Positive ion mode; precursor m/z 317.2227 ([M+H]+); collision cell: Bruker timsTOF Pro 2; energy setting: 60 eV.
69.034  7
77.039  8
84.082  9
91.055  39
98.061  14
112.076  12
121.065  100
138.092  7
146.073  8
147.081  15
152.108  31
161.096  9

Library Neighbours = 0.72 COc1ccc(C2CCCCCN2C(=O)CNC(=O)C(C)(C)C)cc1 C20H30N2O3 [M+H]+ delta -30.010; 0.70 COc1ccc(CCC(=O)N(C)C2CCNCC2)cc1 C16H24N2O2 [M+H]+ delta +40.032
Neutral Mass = 316.2151
Formula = C19H28N2O2
Fragments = 161.096 C11H13O+, 152.108 C9H14NO+, 147.081 C10H11O+, 121.065 C8H9O+, 112.076 C6H10NO+, 98.061 C5H8NO+, 91.055 C7H7+, 84.082 C5H10N+
Smiles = C1CN(C(=O)C2CCNC2C)CCC1Cc1cccc(OC)c1
Name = 4-[(3-methoxyphenyl)methyl]-1-(2-methylpyrrolidine-3-carbonyl)piperidine
